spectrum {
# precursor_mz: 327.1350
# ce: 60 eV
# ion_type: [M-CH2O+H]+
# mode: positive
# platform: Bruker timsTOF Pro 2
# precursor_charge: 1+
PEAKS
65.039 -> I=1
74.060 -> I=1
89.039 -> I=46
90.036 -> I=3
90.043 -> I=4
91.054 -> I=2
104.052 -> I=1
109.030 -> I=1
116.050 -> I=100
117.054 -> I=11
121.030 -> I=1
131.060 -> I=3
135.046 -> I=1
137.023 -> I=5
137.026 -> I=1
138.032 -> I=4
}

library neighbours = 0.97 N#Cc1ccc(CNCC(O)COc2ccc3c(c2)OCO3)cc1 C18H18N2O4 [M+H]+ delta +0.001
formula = C19H20N2O5
fragments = 137.023 C7H5O3+, 116.050 C8H6N+, 89.039 C7H5+
diagnostic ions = 91.054 = benzyl/tropylium
smiles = Cc1oc(CNC(=O)Cc2ccc(N3CCCC3=O)cc2)cc1C(=O)O
